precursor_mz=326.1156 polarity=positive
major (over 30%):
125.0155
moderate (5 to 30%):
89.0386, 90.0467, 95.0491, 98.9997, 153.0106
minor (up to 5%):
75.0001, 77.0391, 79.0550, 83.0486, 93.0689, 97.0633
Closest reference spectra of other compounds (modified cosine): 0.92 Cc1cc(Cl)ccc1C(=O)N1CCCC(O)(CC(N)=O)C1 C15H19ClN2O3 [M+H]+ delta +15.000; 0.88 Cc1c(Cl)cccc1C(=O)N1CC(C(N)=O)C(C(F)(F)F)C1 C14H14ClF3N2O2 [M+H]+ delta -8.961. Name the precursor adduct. [M+H]+. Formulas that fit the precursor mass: C16H20ClNO4 (+0.7 ppm), C7H19ClF3N7S (+6.1 ppm), C11H20FN3O5S (-7.5 ppm); 56 CHNOPSFCl formulas within 10 ppm. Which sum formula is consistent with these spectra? C16H20ClNO4. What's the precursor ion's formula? C16H21ClNO4+. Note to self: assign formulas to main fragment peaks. 153.0106 C8H6ClO+; 125.0155 C7H6Cl+; 95.0491 C6H7O+. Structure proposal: Cc1cc(Cl)cc(C(=O)NCC(C(=O)O)C2CCOCC2)c1. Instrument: Bruker timsTOF Pro 2. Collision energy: 60 eV. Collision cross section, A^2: 177.6.
